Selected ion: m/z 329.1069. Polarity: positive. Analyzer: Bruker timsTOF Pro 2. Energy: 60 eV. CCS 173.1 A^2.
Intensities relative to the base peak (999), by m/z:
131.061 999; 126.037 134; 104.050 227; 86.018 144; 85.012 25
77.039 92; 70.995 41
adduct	[M+H]+
formula	C16H16N4O2S
fragments	131.061 C8H7N2+; 126.037 C6H8NS+; 77.039 C6H5+
name	N-[(4,5-dimethyl-1,3-thiazol-2-yl)methyl]-2-(2-oxo-1,2-dihydroquinoxalin-1-yl)acetamide
smiles	Cc1nc(CNC(=O)Cn2c(=O)cnc3ccccc32)sc1C
